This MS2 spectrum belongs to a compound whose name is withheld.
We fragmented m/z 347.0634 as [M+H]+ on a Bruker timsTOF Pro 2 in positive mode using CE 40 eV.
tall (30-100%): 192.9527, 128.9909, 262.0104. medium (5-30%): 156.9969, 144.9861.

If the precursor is [M+H]+, then M = 347.0634 - 1.0073 = 346.0561 Da.
Elemental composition C14H16ClFN2O3S (+2.0 ppm, RDBE 7), picked from 126 formulas within 10 ppm.
Key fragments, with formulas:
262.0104 C10H10ClFNO2S+, loss of C4H7NO
192.9527 C6H3ClFO2S+, loss of C8H14N2O
128.9909 C6H3ClF+, loss of C8H14N2O3S
Rough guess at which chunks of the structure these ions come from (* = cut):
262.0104 *C1CCCN1S(=O)(=O)c1cc(Cl)ccc1F
192.9527 *S(=O)(=O)c1cc(Cl)ccc1F
128.9909 *c1cc(Cl)ccc1F
Assigned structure O=C(NC1CC1)C1CCCN1S(=O)(=O)c1cc(Cl)ccc1F; molecular formula C14H16ClFN2O3S.
